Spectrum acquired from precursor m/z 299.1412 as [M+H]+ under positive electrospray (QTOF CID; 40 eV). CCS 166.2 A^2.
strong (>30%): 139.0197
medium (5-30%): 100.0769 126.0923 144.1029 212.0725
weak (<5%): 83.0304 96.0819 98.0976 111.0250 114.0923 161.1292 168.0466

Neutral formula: C14H19FN2O4. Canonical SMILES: O=C(NCC(O)CN1CCOCC1)c1cc(F)ccc1O.
